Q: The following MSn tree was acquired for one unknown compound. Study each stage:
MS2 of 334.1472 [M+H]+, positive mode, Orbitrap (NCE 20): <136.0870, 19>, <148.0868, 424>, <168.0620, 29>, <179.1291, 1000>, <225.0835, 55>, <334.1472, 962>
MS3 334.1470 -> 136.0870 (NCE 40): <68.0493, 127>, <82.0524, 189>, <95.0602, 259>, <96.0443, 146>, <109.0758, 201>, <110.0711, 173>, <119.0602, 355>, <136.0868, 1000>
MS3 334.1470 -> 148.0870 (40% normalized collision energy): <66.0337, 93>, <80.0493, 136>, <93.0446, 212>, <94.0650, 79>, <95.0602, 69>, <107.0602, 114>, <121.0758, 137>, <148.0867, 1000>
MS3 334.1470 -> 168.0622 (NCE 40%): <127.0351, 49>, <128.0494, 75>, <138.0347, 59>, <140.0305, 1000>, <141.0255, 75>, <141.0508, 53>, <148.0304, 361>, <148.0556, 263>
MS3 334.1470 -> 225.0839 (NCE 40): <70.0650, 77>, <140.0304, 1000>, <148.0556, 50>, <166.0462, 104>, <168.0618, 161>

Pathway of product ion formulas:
C16H18F2N5O+ -(C9H8F2N2O)-> C7H10N3+
C16H18F2N5O+ -(C8H8F2N2O)-> C8H10N3+
C16H18F2N5O+ -(C5H7N3)-> C11H11F2N2O+
Elemental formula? C16H17F2N5O
Structure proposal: Cc1ccc(N2CC(N(C)C(=O)Nc3c(F)cccc3F)C2)nn1
